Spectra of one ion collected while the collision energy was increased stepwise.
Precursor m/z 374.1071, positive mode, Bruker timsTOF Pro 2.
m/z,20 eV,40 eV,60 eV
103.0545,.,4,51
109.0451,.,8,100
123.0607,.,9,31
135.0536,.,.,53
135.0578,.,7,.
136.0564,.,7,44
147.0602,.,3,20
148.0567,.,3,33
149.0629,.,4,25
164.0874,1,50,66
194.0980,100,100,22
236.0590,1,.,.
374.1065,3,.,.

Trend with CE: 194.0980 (C11H13FNO+) dominant early, 109.0451 (C7H6F+) dominant late.
{"adduct": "[M+H]+", "fragments": "194.0980 C11H13FNO+; 164.0874 C10H11FN+; 149.0629 C9H8FN+; 148.0567 C9H7FN+; 147.0602 C10H8F+; 136.0564 C8H7FN+; 123.0607 C8H8F+; 109.0451 C7H6F+", "formula": "C19H17ClFN3O2", "smiles": "Fc1cccc(C2CN(Cc3nc(-c4cccc(Cl)c4)no3)CCO2)c1", "name": "4-{[3-(3-chlorophenyl)-1,2,4-oxadiazol-5-yl]methyl}-2-(3-fluorophenyl)morpholine"}
